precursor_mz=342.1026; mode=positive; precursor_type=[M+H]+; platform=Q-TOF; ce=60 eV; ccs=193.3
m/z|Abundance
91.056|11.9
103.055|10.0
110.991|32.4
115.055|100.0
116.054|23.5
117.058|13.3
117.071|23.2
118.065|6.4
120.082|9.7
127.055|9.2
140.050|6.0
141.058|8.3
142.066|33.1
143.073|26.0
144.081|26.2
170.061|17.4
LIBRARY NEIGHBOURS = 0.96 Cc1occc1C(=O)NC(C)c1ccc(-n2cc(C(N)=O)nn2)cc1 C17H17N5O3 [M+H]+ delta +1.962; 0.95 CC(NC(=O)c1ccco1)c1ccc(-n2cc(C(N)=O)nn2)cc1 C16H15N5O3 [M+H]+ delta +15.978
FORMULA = C16H15N5O2S
FRAGMENTS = 120.082 C8H10N+; 118.065 C8H8N+; 117.058 C8H7N+; 110.991 C5H3OS+; 103.055 C8H7+; 91.056 C7H7+
SMILES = CC(NC(=O)c1ccsc1)c1ccc(-n2cc(C(N)=O)nn2)cc1
